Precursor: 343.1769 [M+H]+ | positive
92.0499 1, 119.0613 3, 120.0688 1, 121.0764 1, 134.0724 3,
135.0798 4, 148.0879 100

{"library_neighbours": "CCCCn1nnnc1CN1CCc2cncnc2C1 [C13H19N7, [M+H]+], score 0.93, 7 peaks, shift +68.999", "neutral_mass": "342.1692", "candidate_formulas": "C18H22N4O3 (+1.3 ppm), C16H27N2O4P (-3.6 ppm), C12H24F2N4O5 (-5.4 ppm), C13H28FN2O5P (-6.9 ppm), C11H27N4O6P (+8.2 ppm); 49 CHNOPSFCl formulas within 10 ppm", "formula": "C18H22N4O3", "rdbe": "10", "smiles": "C(COc1ccccc1OC)NC(=O)CN1CCc2cncnc2C1", "instrument": "Bruker timsTOF Pro 2", "collision_energy": "40 eV", "ccs": "178.1"}
